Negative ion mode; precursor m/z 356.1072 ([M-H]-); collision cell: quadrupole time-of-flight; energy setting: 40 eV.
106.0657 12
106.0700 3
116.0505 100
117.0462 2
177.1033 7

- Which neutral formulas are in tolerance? C18H19N3O3S (-0.7 ppm), C15H17F2N3O5 (+2.4 ppm), C26H15NO (-2.5 ppm), C15H17F6NO2 (-5.2 ppm), C13H25ClFN3OS2 (+9.3 ppm); 87 CHNOPSFCl formulas within 10 ppm
- Write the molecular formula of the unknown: C18H19N3O3S
- What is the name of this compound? 2-[N-methyl(4-cyanophenyl)methanesulfonamido]-N-(2-methylphenyl)acetamide
- Structure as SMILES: Cc1ccccc1NC(=O)CN(C)S(=O)(=O)Cc1ccc(C#N)cc1
